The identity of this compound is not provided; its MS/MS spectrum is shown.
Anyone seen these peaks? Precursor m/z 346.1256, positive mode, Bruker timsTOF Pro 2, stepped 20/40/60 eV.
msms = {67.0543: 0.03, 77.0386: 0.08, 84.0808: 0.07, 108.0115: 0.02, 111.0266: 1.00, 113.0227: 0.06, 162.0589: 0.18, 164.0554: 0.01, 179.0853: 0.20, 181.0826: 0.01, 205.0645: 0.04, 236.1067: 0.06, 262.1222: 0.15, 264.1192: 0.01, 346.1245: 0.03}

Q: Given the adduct [M+H]+, what is the neutral mass? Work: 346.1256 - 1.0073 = 345.1183 Da.
Mass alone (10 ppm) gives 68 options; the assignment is C14H23N3O3S2, error +0.7 ppm, RDBE 5.
So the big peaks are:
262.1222 C10H20N3O3S+, loss of C4H4S
236.1067 C8H18N3O3S+, loss of C6H6S
205.0645 C7H13N2O3S+, loss of C7H11NS
162.0589 C6H12NO2S+, loss of C8H12N2OS
111.0266 C6H7S+, loss of C8H17N3O3S
84.0808 C5H10N+, loss of C9H14N2O3S2; tetrahydropyridinium (piperidine type)
67.0543 C5H7+, loss of C9H17N3O3S2
For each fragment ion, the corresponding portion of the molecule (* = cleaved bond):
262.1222 *C(C)N(C)C(=O)NC1CCCN(S(C)(=O)=O)C1
236.1067 *N(C)C(=O)NC1CCCN(S(C)(=O)=O)C1
205.0645 *C(=O)NC1CCCN(S(C)(=O)=O)C1
162.0589 *C1CCCN(S(C)(=O)=O)C1
Answer: C14H23N3O3S2, CC(c1cccs1)N(C)C(=O)NC1CCCN(S(C)(=O)=O)C1
